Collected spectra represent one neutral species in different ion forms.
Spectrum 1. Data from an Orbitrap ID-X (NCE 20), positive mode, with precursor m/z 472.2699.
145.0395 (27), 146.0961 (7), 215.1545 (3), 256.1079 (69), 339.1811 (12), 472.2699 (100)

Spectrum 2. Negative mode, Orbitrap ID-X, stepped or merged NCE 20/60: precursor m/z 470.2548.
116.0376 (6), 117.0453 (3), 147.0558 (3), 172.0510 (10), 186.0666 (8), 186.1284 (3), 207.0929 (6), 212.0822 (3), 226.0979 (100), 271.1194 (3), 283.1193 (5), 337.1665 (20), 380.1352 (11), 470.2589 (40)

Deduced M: 471.2626 from 472.2699 as [M+H]+, 471.2621 from 470.2548 as [M-H]-.
Formula	C28H33N5O2
Fragments	from the [M-H]- precursor, 337.1665 C19H21N4O2-, 226.0979 C13H12N3O-, 207.0929 C14H11N2-, 186.0666 C10H8N3O-, 172.0510 C9H6N3O-
Smiles	c1cccc2c1CC(C)N2C1CCN(C(=O)C2CCCN(C(=O)c3ccc4[nH]ncc4c3)C2)CC1
